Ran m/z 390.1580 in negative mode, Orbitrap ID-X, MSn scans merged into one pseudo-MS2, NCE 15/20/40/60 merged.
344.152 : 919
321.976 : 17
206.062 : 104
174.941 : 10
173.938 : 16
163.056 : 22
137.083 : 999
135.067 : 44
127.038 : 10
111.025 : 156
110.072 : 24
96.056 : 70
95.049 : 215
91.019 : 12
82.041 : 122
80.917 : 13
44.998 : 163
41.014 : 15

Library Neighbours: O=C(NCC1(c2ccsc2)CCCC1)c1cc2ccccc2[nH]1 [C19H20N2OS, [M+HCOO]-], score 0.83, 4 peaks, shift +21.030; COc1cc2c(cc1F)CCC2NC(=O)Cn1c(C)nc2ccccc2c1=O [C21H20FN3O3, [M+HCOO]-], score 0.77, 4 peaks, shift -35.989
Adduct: [M+HCOO]-
Formula: C17H20FN5O2
Precursor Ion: C18H21FN5O4-
Fragments: 344.152 C17H19FN5O2-; 206.062 C11H9FNO2-; 137.083 C6H9N4-; 135.067 C6H7N4-; 111.025 C6H4FO-; 96.056 C4H6N3-; 95.049 C4H5N3-; 82.041 C3H4N3-
Smiles: n1c(C)nn2c1CN(C(=O)NC1CCCOc3cc(F)ccc31)CC2
